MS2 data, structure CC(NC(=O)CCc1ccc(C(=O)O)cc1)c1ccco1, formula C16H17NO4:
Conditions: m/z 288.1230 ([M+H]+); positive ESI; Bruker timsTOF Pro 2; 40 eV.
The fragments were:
mz = [67.056, 95.050, 131.049, 176.071]
I = [9, 100, 8, 11]
ion = ["", "C6H7O+", "C9H7O+", "C10H10NO2+"]
Collision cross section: 163.6
